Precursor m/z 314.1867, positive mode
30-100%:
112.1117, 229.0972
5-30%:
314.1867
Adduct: [M+H]+
Candidate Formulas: C9H25FN7O2P (+0.9 ppm), C18H23N3O2 (+1.3 ppm), C12H29Cl2N5 (-1.8 ppm), C8H21F2N9O2 (+2.5 ppm), C16H28NO3P (-4.0 ppm); 14 CHNOPSFCl formulas within 5 ppm
Formula: C18H23N3O2
Smiles: c1(=O)cc(-c2ccc(OC)cc2)ncn1CCN1CCCCC1
Instrument: Orbitrap ID-X
Collision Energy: 30% (normalized)
